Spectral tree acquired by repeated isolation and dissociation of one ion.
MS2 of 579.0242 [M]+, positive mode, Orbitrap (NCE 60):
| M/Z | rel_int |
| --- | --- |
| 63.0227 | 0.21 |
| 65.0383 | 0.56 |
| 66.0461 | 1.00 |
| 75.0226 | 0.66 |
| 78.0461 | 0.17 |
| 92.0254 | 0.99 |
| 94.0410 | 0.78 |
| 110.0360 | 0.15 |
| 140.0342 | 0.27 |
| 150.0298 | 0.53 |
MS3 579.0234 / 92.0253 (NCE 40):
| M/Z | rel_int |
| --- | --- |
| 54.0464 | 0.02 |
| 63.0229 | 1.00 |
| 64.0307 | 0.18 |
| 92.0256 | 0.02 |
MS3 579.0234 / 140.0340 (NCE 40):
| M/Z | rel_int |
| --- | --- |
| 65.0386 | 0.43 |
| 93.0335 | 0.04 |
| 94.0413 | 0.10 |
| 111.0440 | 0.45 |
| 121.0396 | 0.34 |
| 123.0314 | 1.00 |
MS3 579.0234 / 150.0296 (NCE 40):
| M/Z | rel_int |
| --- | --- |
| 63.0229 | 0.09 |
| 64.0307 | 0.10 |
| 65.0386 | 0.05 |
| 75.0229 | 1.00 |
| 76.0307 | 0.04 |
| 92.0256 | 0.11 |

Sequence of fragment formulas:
C20H15N6O11S2+, minus C14H11N6O10S2 gives C6H4O+
C20H15N6O11S2+, minus C14H9N5O8S2 gives C6H6NO3+
1. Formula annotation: C20H15N6O11S2+
2. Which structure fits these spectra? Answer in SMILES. COc1cc([N+](=O)[O-])ccc1-[n+]1nc(-c2ccc(S(=O)(=O)O)cc2S(=O)(=O)O)nn1-c1ccc([N+](=O)[O-])cc1
3. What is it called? WST-8
